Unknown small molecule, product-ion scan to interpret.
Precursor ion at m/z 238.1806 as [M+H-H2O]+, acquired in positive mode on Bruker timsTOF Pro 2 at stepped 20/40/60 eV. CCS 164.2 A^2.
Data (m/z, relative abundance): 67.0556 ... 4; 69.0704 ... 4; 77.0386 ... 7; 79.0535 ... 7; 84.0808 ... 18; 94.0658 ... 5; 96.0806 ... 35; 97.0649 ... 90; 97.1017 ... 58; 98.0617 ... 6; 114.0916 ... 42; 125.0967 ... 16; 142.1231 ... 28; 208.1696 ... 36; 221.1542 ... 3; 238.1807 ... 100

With [M+H-H2O]+ as the ion type, we get M = 238.1806 + 17.0033 = 255.1839.
With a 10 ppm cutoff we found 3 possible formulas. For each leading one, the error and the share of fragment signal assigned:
C14H25NO3 +1.7 ppm, 75%
C7H22FN7O2 +7.8 ppm, 34%
The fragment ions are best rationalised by C14H25NO3 (delta +1.7 ppm, RDBE 3).
Working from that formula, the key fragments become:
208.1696 C13H22NO+, loss of formaldehyde (CH2O)
142.1231 C8H16NO+, loss of C6H8O
125.0967 C8H13O+, loss of C6H11NO
114.0916 C6H12NO+, loss of C8H12O
97.1017 C7H13+, loss of C7H11NO2
97.0649 C6H9O+, loss of C8H15NO
96.0806 C6H10N+, loss of C8H14O2
84.0808 C5H10N+, loss of C9H14O2
77.0386 C6H5+, loss of C8H19NO2
Observed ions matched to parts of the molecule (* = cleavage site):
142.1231 *NC(=O)CC1CCCCC1
125.0967 *C(=O)CC1CCCCC1
114.0916 *NCC1(*)CCOCC1
97.1017 *CC1CCCCC1
Note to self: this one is O=C(CC1CCCCC1)NCC1(O)CCOCC1, C14H25NO3.
